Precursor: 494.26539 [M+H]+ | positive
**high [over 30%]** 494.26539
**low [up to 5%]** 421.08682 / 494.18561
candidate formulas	C16H42Cl2N9O2P (+1.0 ppm), C29H31N7O (-1.8 ppm), C23H41FNO7P (-4.8 ppm), C27H38F2NO3P (+4.8 ppm), C19H37F5N5O2P (-4.8 ppm); 82 CHNOPSFCl formulas within 5 ppm
formula	C29H31N7O
smiles	Cc1nnc(N2CCC(C(=O)NCCc3c[nH]c4ccccc34)CC2)c2nn(-c3ccccc3)c(C)c12
name	1-{3,4-DIMETHYL-2-PHENYL-2H-PYRAZOLO[3,4-D]PYRIDAZIN-7-YL}-N-[2-(1H-INDOL-3-YL)ETHYL]PIPERIDINE-4-CARBOXAMIDE
instrument	Orbitrap ID-X
collision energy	NCE 20%
